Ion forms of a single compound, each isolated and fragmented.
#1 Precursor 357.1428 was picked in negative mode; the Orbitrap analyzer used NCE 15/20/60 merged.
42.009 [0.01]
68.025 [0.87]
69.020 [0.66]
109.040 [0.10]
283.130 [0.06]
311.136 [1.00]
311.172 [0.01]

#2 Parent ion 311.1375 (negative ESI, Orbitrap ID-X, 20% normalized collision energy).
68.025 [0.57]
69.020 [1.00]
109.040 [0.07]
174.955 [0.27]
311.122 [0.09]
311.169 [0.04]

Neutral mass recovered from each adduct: 312.1446 from 357.1428 as [M+HCOO]-, 312.1448 from 311.1375 as [M-H]-.
1. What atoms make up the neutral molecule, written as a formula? C14H16N8O
2. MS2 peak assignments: from the [M-H]- precursor, 69.020 CHN4-; 68.025 C2H2N3-
3. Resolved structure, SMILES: O=C(CCCn1cnnn1)Nc1ccc(Cn2cncn2)cc1
